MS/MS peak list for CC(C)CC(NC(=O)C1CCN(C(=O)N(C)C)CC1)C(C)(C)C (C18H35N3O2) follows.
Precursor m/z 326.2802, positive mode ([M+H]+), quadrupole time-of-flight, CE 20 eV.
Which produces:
111.0922|2.2 / 112.0765|17.5 / 155.0821|5.4 / 157.0984|2.4 / 238.2174|2.5 / 281.2227|100.0 / 326.2805|64.1
